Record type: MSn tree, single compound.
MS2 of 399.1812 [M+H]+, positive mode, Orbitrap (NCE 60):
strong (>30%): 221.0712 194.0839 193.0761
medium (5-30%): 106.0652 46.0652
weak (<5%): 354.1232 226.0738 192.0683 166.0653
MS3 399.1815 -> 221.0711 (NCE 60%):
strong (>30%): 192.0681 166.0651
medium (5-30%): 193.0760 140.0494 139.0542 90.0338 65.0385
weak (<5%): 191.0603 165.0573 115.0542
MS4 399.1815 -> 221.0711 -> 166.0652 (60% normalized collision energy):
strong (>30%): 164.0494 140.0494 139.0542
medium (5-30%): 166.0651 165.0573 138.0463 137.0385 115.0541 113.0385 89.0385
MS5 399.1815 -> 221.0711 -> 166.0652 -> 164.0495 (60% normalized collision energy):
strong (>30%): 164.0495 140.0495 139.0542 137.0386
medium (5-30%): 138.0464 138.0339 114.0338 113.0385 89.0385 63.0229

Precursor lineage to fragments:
C24H23N4O2+ -(C10H14N2O)-> C14H9N2O+ -(C2HNO)-> C12H8N+ -(H2)-> C12H6N+
{"formula": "C24H22N4O2", "smiles": "CN(C)C(=O)Cc1ccc(NC(=O)c2ccc(-n3cnc4ccccc43)cc2)cc1", "name": "4-(1H-1,3-benzodiazol-1-yl)-N-{4-[(dimethylcarbamoyl)methyl]phenyl}benzamide"}
